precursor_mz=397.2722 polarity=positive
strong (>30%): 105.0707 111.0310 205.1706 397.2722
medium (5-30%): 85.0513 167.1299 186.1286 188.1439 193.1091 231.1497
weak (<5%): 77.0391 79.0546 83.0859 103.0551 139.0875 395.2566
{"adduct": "[M+H]+", "candidate_formulas": "C22H32N6O (+2.9 ppm), C24H38F2S (-3.3 ppm), C18H38ClFN4O2 (-4.6 ppm), C19H42ClN2O2P (-5.9 ppm), C22H37FN2OS (+9.7 ppm); 38 CHNOPSFCl formulas within 10 ppm", "formula": "C22H32N6O", "precursor_ion": "C22H33N6O+", "smiles": "C1CC(CNC(=O)Nc2ncn(C3CCCCC3)n2)CN1CCc1ccccc1", "instrument": "Bruker timsTOF Pro 2", "collision_energy": "stepped 20/40/60 eV", "ccs": "206.3"}
